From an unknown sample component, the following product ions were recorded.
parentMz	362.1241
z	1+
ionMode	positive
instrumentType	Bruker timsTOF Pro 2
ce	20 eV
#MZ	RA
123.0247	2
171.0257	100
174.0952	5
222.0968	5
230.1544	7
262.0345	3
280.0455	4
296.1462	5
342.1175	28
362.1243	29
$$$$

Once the [M+H]+ adduct is accounted for, M = 362.1241 - 1.0073 = 361.1168 Da.
Candidate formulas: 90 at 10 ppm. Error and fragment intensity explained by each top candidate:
C16H19ClF3N3O -0.1 ppm, 100%
C9H21F2N7O2S2 +0.6 ppm, 98%
C17H17F2N5S -1.2 ppm, 98%
C16H21F2NO4S +2.5 ppm, 100%
C16H21F2NO4S or C16H19ClF3N3O? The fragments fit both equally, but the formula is C16H21F2NO4S (+2.5 ppm, RDBE 6).
Going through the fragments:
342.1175 C16H21FNO4S+, loss of hydrogen fluoride (FH)
296.1462 C16H20F2NO2+, loss of H2O2S
230.1544 C15H20NO+, loss of CH2F2O3S
174.0952 C8H16NOS+, loss of C8H6F2O3
171.0257 C8H5F2O2+, loss of C8H17NO2S
Solution: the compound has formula C16H21F2NO4S and SMILES CCC1(CC)CN(C(=O)c2ccccc2OC(F)F)CCS1(=O)=O.
